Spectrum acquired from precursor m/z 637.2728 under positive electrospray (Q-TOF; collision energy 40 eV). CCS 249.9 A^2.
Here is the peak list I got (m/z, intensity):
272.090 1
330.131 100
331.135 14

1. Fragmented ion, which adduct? [2M+Na]+
2. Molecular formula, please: C16H21NO5
3. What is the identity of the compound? 1-(3-hydroxy-3-methyl-2-phenoxybutanoyl)-3-methylazetidine-3-carboxylic acid
4. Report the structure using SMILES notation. CC1(C(=O)O)CN(C(=O)C(Oc2ccccc2)C(C)(C)O)C1
